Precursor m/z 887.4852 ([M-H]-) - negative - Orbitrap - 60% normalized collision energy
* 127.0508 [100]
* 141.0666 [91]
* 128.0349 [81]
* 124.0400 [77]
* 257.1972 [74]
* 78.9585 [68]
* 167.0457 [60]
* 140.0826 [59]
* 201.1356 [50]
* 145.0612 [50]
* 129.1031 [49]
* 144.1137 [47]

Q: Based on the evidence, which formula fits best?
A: C38H68N10O14
Q: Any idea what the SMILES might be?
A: CC(=O)NC(CC(C)C)C(=O)NC(CCCCN)C(=O)NC(CCCCN)C(=O)NC(C(=O)NC(CCC(=O)O)C(=O)NC(C(=O)NC(CCC(N)=O)C(=O)O)C(C)O)C(C)O
